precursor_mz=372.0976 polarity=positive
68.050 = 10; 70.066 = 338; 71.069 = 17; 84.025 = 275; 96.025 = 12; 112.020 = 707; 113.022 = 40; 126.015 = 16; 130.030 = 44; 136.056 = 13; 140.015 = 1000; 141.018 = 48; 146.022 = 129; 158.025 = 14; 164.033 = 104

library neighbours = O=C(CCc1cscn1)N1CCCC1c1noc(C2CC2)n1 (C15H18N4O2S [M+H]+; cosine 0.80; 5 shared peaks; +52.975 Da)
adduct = [M+H]+
candidate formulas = C14H27ClNO2PS2 (-1.6 ppm), C15H27Cl2NOS2 (-2.1 ppm), C16H13F4N3O3 (+2.7 ppm), C11H22ClF4N3S2 (+6.3 ppm); 127 CHNOPSFCl formulas within 10 ppm
formula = C16H13F4N3O3
fragments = 146.022 C6H3F3N+, 140.015 C6H3FNO2+, 70.066 C4H8N+
diagnostic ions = 70.066 = pyrrolinium (proline/pyrrolidine immonium)
smiles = O=C(c1cc(F)cnc1O)N1CCC(Oc2ccc(C(F)(F)F)cn2)C1
instrument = Bruker timsTOF Pro 2
collision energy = 60 eV
ccs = 175.8
